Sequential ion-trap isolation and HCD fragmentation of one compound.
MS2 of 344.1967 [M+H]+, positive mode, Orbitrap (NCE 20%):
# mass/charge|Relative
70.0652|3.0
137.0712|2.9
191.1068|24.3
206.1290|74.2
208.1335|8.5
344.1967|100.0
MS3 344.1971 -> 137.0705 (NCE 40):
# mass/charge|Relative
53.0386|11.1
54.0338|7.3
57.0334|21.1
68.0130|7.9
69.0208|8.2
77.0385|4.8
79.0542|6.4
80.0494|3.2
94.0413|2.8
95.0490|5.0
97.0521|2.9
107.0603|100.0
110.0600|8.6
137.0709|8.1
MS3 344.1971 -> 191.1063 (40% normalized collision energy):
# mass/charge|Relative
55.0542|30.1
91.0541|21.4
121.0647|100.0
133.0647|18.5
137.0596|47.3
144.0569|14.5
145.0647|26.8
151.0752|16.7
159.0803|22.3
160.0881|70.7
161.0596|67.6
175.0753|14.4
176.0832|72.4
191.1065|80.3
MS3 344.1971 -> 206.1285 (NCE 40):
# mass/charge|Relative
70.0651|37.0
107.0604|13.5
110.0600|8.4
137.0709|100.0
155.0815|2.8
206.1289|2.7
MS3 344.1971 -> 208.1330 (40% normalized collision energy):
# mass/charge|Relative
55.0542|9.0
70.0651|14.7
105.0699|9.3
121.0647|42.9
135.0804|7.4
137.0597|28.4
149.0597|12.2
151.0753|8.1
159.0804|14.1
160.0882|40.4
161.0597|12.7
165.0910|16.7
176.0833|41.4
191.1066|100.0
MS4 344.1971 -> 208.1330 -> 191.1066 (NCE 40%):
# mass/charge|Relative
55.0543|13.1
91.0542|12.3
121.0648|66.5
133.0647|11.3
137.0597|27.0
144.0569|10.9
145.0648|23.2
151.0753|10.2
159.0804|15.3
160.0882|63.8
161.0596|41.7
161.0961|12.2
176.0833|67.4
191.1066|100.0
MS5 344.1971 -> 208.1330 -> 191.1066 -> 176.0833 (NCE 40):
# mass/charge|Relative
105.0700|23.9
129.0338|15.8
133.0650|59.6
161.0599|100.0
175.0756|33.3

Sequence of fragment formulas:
C19H26N3O3+ -(C12H17NO2)-> C7H9N2O+
C19H26N3O3+ -(C7H11N3O)-> C12H15O2+
C19H26N3O3+ -(C8H10O2)-> C11H16N3O+
C19H26N3O3+ -(C7H8N2O)-> C12H18NO2+ -(H3N)-> C12H15O2+ -(CH3)-> C11H12O2+
FORMULA: C19H25N3O3
SMILES: c12[nH]nc(CN3CCCC3c3ccc(OC)cc3OC)c1COCC2
